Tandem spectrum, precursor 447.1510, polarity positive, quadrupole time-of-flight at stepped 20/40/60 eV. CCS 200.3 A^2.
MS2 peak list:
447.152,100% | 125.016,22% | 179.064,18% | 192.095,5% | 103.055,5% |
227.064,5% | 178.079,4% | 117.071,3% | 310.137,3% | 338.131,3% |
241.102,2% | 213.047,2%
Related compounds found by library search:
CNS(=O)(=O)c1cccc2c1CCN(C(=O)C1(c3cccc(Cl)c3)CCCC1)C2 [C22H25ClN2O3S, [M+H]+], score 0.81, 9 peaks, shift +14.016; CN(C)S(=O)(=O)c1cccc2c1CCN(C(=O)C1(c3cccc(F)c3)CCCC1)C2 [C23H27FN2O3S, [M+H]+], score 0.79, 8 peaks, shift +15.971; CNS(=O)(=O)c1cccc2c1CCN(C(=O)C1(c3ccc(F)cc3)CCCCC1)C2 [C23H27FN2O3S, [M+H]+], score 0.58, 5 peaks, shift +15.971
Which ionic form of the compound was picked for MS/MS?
[M+H]+
Calculate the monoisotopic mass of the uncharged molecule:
446.1431
Formulas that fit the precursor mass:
C23H25Cl2FN4 (-0.7 ppm), C23H27ClN2O3S (+1.4 ppm), C14H27ClN4O10 (+4.8 ppm), C26H23FN2O2S (-6.1 ppm), C10H24F5N8O2PS (+8.2 ppm); 263 CHNOPSFCl formulas within 10 ppm
Which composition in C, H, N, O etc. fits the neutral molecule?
C23H27ClN2O3S
Please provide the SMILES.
CN(C)S(=O)(=O)c1cccc2c1CCN(C(=O)C1(c3ccc(Cl)cc3)CCCC1)C2
